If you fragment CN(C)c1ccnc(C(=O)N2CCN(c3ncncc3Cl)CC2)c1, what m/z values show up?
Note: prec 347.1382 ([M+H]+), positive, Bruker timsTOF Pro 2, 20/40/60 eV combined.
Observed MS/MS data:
ions <- data.frame(mz = c(79.042, 80.049, 81.057, 92.050, 93.057, 94.065, 95.060, 104.049, 106.053, 121.076, 149.072, 156.033, 192.114, 218.130, 347.139),
  intensity = c(6.3, 4.1, 3.8, 4.1, 4.6, 7.1, 2.7, 2.2, 12.7, 100.0, 4.7, 8.1, 16.3, 2.5, 82.0),
  assignment = c("C5H5N+", "C5H6N+", "C5H7N+", "C6H6N+", NA, NA, "C5H7N2+", "C7H6N+", "C6H6N2+", "C7H9N2+", "C8H9N2O+", "C6H7ClN3+", "C10H14N3O+", "C12H16N3O+", "C16H20ClN6O+"))
CCS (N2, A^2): 180.2
